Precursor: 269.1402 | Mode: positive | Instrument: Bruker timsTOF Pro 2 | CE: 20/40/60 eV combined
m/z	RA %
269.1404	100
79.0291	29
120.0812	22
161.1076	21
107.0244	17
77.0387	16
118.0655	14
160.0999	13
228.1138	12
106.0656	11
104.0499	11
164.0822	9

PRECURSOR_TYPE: [M+H]+
What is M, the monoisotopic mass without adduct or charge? 268.1324
Which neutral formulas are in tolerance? C7H18ClFN8 (+0.8 ppm), C15H16N4O (+1.9 ppm), C14H21ClN2O (-4.9 ppm), C11H24O5S (-5.7 ppm), C9H18F2N4O3 (-6.6 ppm); 17 CHNOPSFCl formulas within 10 ppm
Formula: C15H16N4O
Give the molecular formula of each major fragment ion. 228.1138 C13H14N3O+, 161.1076 C10H13N2+, 160.0999 C10H12N2+, 120.0812 C8H10N+, 118.0655 C8H8N+, 107.0244 C5H3N2O+, 79.0291 C4H3N2+, 77.0387 C6H5+
Neutral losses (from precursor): C2H3N (acetonitrile) to 228.1138
Annotated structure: Cc1nc(C#N)c(N2CCN(c3ccccc3)CC2)o1
